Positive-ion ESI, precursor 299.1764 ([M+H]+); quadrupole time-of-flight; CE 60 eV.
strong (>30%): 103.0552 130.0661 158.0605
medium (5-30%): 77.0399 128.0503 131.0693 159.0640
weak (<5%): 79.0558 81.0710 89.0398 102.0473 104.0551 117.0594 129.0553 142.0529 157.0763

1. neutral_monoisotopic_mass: 298.1681
2. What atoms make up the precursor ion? C18H23N2O2+
3. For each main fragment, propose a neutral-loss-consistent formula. 158.0605 C10H8NO+, 130.0661 C9H8N+, 128.0503 C9H6N+, 77.0399 C6H5+
4. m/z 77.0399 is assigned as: C6H5+
5. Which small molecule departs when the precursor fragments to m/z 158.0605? C8H15NO
6. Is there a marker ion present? 130.0661 = indolylmethyl (quinolinium), 77.0399 = phenyl
7. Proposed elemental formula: C18H22N2O2
8. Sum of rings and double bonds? 9
9. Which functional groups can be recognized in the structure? amide, benzene ring, indole, morpholine
10. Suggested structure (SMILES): Cn1cc(C(=O)N2CCOCC2C2CCC2)c2ccccc21
